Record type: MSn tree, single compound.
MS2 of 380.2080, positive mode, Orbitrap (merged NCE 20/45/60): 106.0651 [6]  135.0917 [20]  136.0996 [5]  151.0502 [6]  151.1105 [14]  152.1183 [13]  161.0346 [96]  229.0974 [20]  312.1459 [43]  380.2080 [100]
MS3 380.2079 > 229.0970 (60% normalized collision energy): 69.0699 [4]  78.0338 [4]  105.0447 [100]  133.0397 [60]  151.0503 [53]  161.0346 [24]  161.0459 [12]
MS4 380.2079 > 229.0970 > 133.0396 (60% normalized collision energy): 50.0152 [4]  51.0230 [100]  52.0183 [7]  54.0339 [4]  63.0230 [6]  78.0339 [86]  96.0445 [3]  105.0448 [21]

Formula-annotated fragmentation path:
C21H26N5O2+ -(C8H13N3)-> C13H13N2O2+ -(C6H8O)-> C7H5N2O+
Q: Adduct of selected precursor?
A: [M+H]+
Q: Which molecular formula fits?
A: C21H25N5O2
Q: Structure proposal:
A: C1(n2c(=O)[nH]c3cc(C(=O)NCc4ccnc(N(C)C)c4)ccc32)CCCC1
